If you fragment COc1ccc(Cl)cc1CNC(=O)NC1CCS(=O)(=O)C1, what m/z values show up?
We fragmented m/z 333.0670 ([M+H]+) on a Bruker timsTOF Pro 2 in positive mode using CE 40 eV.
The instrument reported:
big peaks (above 30% of base peak): 125.0152 / 136.0435 / 155.0268
mid-size peaks (5-30%): 91.0541 / 127.0316
small peaks (below 5%): 90.0437 / 91.0580 / 119.0159
